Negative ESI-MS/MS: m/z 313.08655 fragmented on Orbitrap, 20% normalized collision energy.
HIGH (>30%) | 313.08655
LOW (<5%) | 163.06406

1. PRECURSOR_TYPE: [M-H]-
2. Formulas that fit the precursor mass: C9H14F4N6S (+0.5 ppm), C13H18N2O5S (+0.6 ppm), C14H11FN6O2 (+3.4 ppm), C14H20ClN2O2P (-4.0 ppm); 31 CHNOPSFCl formulas within 5 ppm
3. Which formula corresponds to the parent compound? C13H18N2O5S
4. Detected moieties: ester; aniline nitrogen; sulfonamide; benzene ring; morpholine
5. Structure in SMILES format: CCOC(=O)c1ccc(NS(=O)(=O)N2CCOCC2)cc1
